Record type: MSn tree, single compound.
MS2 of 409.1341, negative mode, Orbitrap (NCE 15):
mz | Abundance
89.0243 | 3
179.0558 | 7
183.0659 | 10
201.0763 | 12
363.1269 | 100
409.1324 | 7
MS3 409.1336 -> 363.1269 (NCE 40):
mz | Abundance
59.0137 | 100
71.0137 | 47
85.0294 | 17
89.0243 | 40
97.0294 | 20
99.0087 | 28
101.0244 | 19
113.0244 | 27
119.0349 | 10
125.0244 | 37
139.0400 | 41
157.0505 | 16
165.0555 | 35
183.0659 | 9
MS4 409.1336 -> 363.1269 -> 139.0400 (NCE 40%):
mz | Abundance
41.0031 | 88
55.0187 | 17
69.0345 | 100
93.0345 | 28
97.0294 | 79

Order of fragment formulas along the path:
C16H25O12- -(CH2O2)-> C15H23O10- -(C8H16O7)-> C7H7O3-
ADDUCT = [M+HCOO]-
FORMULA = C15H24O10
SMILES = CC1(O)CC(O)C2(O)C=COC(OC3OC(CO)C(O)C(O)C3O)C12
NAME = Harpagide
REPORTED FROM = Scrophularia ningpoensis, Harpagophytum procumbens, among others
